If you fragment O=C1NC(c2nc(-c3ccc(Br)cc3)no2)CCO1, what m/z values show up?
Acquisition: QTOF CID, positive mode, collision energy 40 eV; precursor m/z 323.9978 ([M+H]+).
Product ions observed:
100.0403 [11] "C4H6NO2+" | 118.0530 [21] "C7H6N2+" | 142.9482 [3] | 154.9495 [81] "C6H4Br+" | 169.9600 [30] | 173.0587 [5] | 181.9595 [5] | 182.9556 [11] | 186.0663 [2] "C10H8N3O+" | 194.9547 [34] "C7H4BrN2+" | 196.9712 [100] "C7H6BrN2+" | 201.0540 [3] | 208.9715 [8] "C8H6BrN2+" | 222.9497 [54] "C8H4BrN2O+".
CCS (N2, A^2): 172.9
